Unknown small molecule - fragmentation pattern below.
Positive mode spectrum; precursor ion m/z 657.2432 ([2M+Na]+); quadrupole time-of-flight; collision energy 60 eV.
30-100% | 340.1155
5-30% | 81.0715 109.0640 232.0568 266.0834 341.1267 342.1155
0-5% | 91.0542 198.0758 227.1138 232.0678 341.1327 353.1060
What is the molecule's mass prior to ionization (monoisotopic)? 317.1263
Give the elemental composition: C17H19NO5
Double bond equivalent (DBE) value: 9
Proposed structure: COc1cc(C(=O)NC(C)c2ccc(C)o2)cc2c1OCCO2
